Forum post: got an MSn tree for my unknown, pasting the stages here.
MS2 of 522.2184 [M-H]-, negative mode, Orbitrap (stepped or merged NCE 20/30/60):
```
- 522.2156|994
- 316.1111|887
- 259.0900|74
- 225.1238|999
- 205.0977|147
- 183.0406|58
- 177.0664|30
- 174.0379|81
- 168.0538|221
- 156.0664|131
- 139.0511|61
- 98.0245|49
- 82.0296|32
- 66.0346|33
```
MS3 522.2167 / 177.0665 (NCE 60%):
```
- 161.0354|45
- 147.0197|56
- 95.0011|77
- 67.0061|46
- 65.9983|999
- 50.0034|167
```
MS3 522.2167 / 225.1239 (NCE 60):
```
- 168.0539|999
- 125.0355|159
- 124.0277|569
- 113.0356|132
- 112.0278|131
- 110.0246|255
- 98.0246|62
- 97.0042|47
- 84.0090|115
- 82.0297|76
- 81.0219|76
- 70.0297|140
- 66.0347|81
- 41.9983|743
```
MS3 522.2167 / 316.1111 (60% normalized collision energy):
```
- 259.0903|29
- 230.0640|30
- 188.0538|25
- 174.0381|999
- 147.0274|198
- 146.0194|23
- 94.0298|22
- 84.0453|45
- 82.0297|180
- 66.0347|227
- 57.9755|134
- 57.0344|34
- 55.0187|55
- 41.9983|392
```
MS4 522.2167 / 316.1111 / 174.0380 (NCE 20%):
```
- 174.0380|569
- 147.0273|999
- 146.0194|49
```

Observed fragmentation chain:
C27H32N5O4S-, minus C18H23N3O2S gives C9H9N2O2-
C27H32N5O4S-, minus C16H15N3OS gives C11H17N2O3-
C27H32N5O4S-, minus C11H14N2O2 gives C16H18N3O2S-, minus C6H10N2O2 gives C10H8NS-
Which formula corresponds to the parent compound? C27H33N5O4S. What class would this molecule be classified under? Amino acids, peptides, and analogues. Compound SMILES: Cc1ncsc1-c1ccc(CNC(=O)C2CC(O)CN2C(=O)C(NC(=O)C2(C#N)CC2)C(C)(C)C)cc1.
